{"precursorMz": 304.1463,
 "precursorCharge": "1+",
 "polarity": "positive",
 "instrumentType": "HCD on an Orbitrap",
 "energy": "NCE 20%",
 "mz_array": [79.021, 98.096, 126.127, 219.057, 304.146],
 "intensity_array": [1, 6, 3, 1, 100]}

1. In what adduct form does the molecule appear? [M+H]+
2. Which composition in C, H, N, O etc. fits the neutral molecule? C18H22ClNO
3. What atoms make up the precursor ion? C18H23ClNO+
4. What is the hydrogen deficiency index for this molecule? 8
5. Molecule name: 4-chloro-1-naphthyl 3-(1-piperidinyl)propyl ether
6. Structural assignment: Clc1ccc(OCCCN2CCCCC2)c2ccccc12
